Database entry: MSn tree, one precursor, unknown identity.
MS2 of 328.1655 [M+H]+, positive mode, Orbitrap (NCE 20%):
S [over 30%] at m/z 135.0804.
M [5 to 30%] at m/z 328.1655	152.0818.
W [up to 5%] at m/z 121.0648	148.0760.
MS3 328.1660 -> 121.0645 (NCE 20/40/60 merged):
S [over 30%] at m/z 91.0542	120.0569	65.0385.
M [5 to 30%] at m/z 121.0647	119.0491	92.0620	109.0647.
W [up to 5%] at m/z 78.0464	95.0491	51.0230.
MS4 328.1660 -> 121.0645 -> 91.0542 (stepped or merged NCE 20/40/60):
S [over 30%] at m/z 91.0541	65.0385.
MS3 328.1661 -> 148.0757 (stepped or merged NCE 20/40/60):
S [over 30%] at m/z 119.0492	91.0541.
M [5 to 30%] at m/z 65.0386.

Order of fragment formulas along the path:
C18H22N3O3+ -(C10H13N3O2)-> C8H9O+ -(CH2O)-> C7H7+
1. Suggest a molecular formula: C18H21N3O3
2. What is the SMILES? COc1ccccc1C(C)Cc1nc(-c2coc(CCC)n2)no1
3. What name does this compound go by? 5-[2-(2-methoxyphenyl)propyl]-3-(2-propyl-1,3-oxazol-4-yl)-1,2,4-oxadiazole
